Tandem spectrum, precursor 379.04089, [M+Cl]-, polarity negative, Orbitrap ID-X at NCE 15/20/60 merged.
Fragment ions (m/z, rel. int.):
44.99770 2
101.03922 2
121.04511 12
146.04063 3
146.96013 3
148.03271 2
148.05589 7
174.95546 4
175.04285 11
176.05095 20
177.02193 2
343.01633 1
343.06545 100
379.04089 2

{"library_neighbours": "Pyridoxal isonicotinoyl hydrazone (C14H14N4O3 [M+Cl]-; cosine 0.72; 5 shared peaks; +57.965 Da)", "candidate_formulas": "C12H17N4O4PS (+2.0 ppm), C19H17FOS2 (+2.9 ppm), C11H16N6O3S2 (-3.0 ppm), C18H14ClFN2O2 (-3.8 ppm), C12H22Cl2N2O3S (-3.9 ppm); 58 CHNOPSFCl formulas within 5 ppm", "formula": "C18H14ClFN2O2", "fragments": "343.06545 C18H13ClFN2O2-, 148.05589 C9H7FN-, 146.04063 C9H5FN-", "neutral_losses": "ClH (hydrogen chloride) to 343.06545", "smiles": "Cc1c(Cl)cccc1NC(=O)Cc1cc(-c2ccc(F)cc2)on1"}
